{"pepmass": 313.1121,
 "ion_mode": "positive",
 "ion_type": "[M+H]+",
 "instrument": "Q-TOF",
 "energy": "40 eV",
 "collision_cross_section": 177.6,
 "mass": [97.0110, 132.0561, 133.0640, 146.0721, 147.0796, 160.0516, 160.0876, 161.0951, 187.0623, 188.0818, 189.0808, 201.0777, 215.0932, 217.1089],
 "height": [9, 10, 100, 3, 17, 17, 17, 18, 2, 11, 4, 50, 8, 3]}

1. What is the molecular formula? C16H16N4OS
2. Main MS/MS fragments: 201.0777 C10H9N4O+; 160.0516 C8H6N3O+; 132.0561 C7H6N3+
3. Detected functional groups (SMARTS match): amide, pyridine, thiophene, imidazole
4. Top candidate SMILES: Cn1cnc2cc(C(=O)N(Cc3cccs3)C3CC3)cnc21
